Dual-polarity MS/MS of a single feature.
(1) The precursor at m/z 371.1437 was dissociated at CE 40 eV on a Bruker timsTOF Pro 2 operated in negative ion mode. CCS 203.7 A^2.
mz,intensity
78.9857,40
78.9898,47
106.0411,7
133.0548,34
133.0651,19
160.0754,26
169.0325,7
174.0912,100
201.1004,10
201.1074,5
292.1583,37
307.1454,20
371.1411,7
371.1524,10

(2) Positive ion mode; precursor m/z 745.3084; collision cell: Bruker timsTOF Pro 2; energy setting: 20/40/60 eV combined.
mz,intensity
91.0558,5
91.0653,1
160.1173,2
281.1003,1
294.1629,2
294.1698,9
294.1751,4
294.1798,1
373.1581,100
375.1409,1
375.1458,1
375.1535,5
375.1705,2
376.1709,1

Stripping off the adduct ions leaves 372.1510 from 371.1437 as [M-H]-, 372.1506 from 745.3084 as [2M+H]+.
Chemical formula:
C20H24N2O3S
Note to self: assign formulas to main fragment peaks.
from the [2M+H]+ precursor, 373.1581 C20H25N2O3S+; 91.0558 C7H7+
What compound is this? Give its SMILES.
CS(=O)(=O)Cc1ccc(C(=O)NC2CCN(Cc3ccccc3)C2)cc1
